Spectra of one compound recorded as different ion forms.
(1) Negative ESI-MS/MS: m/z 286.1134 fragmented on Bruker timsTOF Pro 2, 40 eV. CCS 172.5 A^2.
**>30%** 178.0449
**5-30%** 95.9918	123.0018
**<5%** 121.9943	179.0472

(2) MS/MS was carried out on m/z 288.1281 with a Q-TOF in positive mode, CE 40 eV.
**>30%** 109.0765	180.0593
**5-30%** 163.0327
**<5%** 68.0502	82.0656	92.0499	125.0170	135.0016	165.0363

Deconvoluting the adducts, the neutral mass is 287.1207 from 286.1134 as [M-H]-; 287.1208 from 288.1281 as [M+H]+.
formula: C14H17N5S
fragments: from the [M+H]+ precursor, 180.0593 C8H10N3S+, 165.0363 C7H7N3S+, 163.0327 C8H7N2S+, 135.0016 C6H3N2S+, 109.0765 C6H9N2+
smiles: CCc1nc(NCc2[nH]nc(C)c2C)c2ccsc2n1
name: N-[(3,4-dimethyl-1H-pyrazol-5-yl)methyl]-2-ethylthieno[2,3-d]pyrimidin-4-amine
